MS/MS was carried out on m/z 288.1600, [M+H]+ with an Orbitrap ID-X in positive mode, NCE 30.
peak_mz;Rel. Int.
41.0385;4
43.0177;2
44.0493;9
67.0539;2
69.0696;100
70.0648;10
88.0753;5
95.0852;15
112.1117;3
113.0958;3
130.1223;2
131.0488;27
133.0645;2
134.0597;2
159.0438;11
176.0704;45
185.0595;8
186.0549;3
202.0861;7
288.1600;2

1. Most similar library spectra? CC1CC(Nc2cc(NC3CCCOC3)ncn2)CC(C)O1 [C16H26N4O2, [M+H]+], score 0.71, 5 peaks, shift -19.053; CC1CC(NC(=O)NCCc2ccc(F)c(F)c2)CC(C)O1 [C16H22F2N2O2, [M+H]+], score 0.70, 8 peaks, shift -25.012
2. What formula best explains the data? C17H21NO3
3. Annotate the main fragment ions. 185.0595 C12H9O2+; 176.0704 C10H10NO2+; 159.0438 C10H7O2+; 131.0488 C9H7O+; 95.0852 C7H11+; 70.0648 C4H8N+; 69.0696 C5H9+; 44.0493 C2H6N+
4. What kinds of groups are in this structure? amide; benzene ring; furan
5. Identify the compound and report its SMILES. CC1CC(NC(=O)Cc2coc3ccccc23)CC(C)O1
